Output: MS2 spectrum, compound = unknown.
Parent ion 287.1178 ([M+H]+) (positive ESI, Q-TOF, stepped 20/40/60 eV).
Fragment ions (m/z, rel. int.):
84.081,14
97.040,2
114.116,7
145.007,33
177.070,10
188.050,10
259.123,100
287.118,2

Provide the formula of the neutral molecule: C11H18N4O3S
Inferred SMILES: CC(C)C1C(=O)NCCN1S(=O)(=O)c1cnn(C)c1
